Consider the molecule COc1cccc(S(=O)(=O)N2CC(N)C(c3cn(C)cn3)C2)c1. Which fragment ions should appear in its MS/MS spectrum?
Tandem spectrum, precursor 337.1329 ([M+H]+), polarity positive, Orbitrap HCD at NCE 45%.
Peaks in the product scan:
95.0606 : 5% | 96.0684 : 6% | 109.0764 : 33%
121.0765 : 8% | 125.0602 : 9% | 133.0765 : 80%
148.0875 : 100% | 149.0954 : 5%
